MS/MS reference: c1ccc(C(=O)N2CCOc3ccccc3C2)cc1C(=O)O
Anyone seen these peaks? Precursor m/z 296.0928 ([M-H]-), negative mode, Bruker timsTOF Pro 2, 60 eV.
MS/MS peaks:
mass/charge: 77.040 90.034 93.035 102.035 106.043 107.048 117.035 118.029 119.050 133.053 148.076 222.055
INTENSITY: 0.17 0.06 0.58 0.04 0.08 0.04 0.07 1.00 0.46 0.07 0.05 0.10
Ion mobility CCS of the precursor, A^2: 172.1
